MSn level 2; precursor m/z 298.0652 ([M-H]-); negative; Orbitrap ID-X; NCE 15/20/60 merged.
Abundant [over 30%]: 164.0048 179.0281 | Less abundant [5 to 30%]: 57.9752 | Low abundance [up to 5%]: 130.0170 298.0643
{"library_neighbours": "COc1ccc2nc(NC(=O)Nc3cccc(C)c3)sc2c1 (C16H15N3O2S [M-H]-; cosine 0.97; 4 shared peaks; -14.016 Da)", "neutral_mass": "299.0728", "formula": "C15H13N3O2S", "fragments": "179.0281 C8H7N2OS-; 164.0048 C7H4N2OS-", "rdbe": "11", "groups": "methoxy, urea, benzene ring, thiazole", "smiles": "COc1ccc2nc(NC(=O)Nc3ccccc3)sc2c1", "name": "Frentizole"}
